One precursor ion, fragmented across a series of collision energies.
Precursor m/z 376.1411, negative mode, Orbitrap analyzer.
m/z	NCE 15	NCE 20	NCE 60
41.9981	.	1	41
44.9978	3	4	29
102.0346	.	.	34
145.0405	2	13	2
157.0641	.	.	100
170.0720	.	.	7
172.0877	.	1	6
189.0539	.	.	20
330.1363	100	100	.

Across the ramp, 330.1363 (C19H16N5O-) is the base peak at the low end and 157.0641 (C9H7N3-) at the high end.
{"adduct": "[M+HCOO]-", "fragments": "330.1363 C19H16N5O-, 157.0641 C9H7N3-, 145.0405 C8H5N2O-, 102.0346 C7H4N-, 41.9981 CNO-", "formula": "C19H17N5O", "smiles": "N(CCc1nnc(-c2ccccc2)n1C)C(=O)c1cccc(C#N)c1"}
